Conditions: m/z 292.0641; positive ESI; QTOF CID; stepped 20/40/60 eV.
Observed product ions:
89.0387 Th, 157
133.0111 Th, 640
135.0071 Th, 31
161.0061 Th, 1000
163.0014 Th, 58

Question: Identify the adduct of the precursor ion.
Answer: [M+H]+
Question: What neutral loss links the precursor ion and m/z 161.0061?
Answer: C5H9NO3
Question: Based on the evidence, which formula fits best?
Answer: C14H13NO4S
Question: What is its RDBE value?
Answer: 9
Question: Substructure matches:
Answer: carboxylic acid, amide, benzene ring, morpholine, thiophene
Question: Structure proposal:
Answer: O=C(O)C1COCCN1C(=O)c1ccc2sccc2c1
